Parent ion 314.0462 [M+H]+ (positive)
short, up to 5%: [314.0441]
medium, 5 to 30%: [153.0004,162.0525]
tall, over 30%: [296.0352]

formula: C14H10F3NO2S
smiles: Nc1cc(C(F)(F)F)ccc1Sc1ccccc1C(=O)O
instrument: Orbitrap ID-X
collision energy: NCE 20%
